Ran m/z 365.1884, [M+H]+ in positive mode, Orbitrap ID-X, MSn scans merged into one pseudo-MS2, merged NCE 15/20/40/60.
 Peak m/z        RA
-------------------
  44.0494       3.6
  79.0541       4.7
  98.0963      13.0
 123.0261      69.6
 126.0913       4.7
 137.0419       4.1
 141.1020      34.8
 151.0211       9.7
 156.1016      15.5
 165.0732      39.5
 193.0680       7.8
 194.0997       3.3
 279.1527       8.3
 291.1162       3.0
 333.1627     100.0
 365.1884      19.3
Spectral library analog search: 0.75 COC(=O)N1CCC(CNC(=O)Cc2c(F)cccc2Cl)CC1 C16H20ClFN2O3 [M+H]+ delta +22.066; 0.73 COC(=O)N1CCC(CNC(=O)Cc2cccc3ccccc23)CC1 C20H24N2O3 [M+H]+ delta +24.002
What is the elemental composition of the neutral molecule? C19H28N2O3S
Exercise: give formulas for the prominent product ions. 333.1627 C18H25N2O2S+; 279.1527 C15H23N2OS+; 165.0732 C10H13S+; 156.1016 C8H14NO2+; 151.0211 C8H7OS+; 141.1020 C7H13N2O+; 123.0261 C7H7S+; 98.0963 C6H12N+
Can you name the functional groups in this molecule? amide, methoxy, carbamate, thioether, benzene ring, piperidine
Translate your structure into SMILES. COC(=O)N1CCC(CNC(=O)Cc2ccc(SC(C)C)cc2)CC1
